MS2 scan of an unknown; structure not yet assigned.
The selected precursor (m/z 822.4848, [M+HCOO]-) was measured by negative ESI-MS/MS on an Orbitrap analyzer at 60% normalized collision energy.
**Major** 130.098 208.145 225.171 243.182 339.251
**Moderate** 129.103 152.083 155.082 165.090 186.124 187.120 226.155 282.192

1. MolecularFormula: C36H63N11O8
2. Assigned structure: CCC(C)C(NC(=O)C(CC(C)C)NC(=O)c1ccco1)C(=O)NCC(=O)NC(CCCN=C(N)N)C(=O)NC(CC(C)C)C(=O)NC(CCCN)C(N)=O
3. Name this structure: 2-furoyl-LIGRLO-amide
